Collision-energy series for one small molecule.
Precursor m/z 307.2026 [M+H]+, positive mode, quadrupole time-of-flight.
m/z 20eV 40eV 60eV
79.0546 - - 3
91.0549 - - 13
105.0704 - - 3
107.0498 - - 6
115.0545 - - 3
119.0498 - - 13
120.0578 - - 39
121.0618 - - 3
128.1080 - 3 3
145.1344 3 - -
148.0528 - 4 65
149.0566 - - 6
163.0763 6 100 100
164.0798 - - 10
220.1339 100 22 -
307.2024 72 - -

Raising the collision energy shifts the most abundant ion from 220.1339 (C13H18NO2+) to 163.0763 (C10H11O2+).
{"formula": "C17H26N2O3", "smiles": "CC(C)c1ccc(C(=O)NCC(C)N2CCOCC2)c(O)c1"}
